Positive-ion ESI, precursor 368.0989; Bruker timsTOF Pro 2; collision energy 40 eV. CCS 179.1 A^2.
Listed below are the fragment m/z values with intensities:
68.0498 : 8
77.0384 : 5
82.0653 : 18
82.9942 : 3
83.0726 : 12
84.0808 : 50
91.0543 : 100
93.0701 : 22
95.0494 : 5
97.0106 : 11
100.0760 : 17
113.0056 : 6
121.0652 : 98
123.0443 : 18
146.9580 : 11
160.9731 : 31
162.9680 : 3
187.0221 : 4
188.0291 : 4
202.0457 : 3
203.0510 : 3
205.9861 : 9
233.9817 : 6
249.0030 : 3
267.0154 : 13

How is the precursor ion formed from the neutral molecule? [M+H]+. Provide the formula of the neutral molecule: C17H21NO4S2. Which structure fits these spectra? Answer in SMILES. COc1ccccc1COC1CCN(S(=O)(=O)c2ccsc2)CC1. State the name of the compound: 4-[(2-methoxyphenyl)methoxy]-1-(thiophene-3-sulfonyl)piperidine.
